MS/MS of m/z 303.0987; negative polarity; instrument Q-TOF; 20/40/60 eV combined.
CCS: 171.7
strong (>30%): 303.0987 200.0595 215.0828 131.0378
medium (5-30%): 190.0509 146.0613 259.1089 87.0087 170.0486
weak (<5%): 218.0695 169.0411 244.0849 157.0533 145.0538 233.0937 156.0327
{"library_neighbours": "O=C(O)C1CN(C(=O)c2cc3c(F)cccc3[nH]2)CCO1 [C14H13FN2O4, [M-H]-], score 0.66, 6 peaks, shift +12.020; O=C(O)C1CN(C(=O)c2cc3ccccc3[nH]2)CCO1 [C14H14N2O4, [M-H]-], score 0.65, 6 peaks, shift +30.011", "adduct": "[M-H]-", "candidate_formulas": "C15H16N2O5 (+0.2 ppm), C18H15F3O (-5.0 ppm), C13H21FN2OS2 (-6.4 ppm), C13H15F3N2O3 (+8.2 ppm); 50 CHNOPSFCl formulas within 10 ppm", "formula": "C15H16N2O5", "neutral_losses": "CO2 (carbon dioxide) to 259.1089", "smiles": "COc1ccc2[nH]c(C(=O)N3CCOC(C(=O)O)C3)cc2c1"}
